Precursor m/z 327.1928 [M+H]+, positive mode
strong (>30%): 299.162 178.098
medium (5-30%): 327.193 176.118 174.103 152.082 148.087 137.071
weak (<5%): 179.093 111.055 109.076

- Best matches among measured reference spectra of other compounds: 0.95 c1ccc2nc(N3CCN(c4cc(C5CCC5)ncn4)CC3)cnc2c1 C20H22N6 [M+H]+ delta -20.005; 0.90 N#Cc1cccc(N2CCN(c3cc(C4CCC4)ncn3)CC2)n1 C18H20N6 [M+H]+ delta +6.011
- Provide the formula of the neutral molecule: C17H22N6O
- Output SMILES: COc1cc(N2CCN(c3cc(C4CCC4)ncn3)CC2)ncn1
- Which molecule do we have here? 4-cyclobutyl-6-[4-(6-methoxypyrimidin-4-yl)piperazin-1-yl]pyrimidine
- MS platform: Orbitrap ID-X
- Energy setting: NCE 45
